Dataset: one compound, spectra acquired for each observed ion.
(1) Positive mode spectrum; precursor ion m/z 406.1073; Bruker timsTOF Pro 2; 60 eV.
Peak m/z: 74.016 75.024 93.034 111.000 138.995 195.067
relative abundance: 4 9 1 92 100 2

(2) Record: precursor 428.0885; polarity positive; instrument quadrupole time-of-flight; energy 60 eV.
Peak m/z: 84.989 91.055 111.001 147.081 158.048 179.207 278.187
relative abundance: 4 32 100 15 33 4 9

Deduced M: 405.1000 from 406.1073 as [M+H]+; 405.0993 from 428.0885 as [M+Na]+.
Q: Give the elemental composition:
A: C21H16ClN5O2
Q: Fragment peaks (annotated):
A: from the [M+H]+ precursor, 138.995 C7H4ClO+, 111.000 C6H4Cl+, 75.024 C6H3+, 74.016 C6H2+
Q: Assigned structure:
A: COCCn1c(NC(=O)c2ccccc2Cl)c(C#N)c2nc3ccccc3nc21
